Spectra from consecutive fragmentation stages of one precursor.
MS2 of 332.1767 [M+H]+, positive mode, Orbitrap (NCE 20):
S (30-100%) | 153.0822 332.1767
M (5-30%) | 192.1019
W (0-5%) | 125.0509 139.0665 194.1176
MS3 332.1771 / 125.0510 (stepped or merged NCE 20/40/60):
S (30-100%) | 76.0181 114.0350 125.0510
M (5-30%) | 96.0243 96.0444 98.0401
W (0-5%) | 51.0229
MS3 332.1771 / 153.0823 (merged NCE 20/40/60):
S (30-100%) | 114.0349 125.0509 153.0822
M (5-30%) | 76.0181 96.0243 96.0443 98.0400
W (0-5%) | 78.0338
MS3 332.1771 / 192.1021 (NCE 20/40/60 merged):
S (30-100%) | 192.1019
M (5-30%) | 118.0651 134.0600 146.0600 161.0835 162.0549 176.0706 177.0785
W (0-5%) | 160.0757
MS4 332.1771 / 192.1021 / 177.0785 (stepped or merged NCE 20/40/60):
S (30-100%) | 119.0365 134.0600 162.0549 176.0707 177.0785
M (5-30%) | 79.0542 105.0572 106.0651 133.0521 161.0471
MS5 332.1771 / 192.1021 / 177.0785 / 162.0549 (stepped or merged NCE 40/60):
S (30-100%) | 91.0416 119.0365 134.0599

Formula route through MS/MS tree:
C18H23FN3O2+, minus C12H17NO2 gives C6H6FN2+
C18H23FN3O2+, minus C10H13NO2 gives C8H10FN2+
C18H23FN3O2+, minus C7H9FN2 gives C11H14NO2+, minus CH3 gives C10H11NO2+, minus CH3 gives C9H8NO2+
1. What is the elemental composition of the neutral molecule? C18H22FN3O2
2. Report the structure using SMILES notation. COc1cc(OC)cc(N2CCCN(c3cccc(F)n3)CC2)c1
